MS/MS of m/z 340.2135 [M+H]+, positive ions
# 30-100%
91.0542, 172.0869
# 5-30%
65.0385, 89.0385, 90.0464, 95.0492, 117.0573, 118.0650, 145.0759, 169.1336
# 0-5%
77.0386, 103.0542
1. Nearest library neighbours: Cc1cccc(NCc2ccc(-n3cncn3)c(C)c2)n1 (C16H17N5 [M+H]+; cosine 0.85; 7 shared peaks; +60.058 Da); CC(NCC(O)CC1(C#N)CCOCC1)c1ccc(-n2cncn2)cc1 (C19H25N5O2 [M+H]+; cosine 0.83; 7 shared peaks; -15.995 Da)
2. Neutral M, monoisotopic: 339.2059
3. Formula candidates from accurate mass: C11H27ClFN9 (+0.1 ppm), C19H25N5O (+0.9 ppm), C19H33NS2 (+2.3 ppm), C14H25F4N5 (+4.8 ppm); 11 CHNOPSFCl formulas within 5 ppm
4. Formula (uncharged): C19H25N5O
5. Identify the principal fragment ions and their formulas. 172.0869 C10H10N3+; 169.1336 C9H17N2O+; 118.0650 C8H8N+; 117.0573 C8H7N+; 95.0492 C6H7O+; 91.0542 C7H7+; 89.0385 C7H5+; 65.0385 C5H5+
6. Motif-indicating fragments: 91.0542 = benzyl/tropylium, 77.0386 = phenyl
7. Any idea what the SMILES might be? CC(NCCCC1(C#N)CCOCC1)c1ccc(-n2cncn2)cc1
8. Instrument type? Orbitrap ID-X, MSn scans merged into one pseudo-MS2
9. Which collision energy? stepped or merged NCE 15/20/40/60
